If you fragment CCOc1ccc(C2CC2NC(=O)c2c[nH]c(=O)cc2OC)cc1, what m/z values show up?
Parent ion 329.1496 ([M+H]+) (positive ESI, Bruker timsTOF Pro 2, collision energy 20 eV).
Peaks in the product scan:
133.065|9 C9H9O+; 135.081|8 C9H11O+; 152.035|83 C7H6NO3+;
161.096|32 C11H13O+; 178.123|29 C11H16NO+; 181.061|6 C8H9N2O3+;
329.150|100 C18H21N2O4+
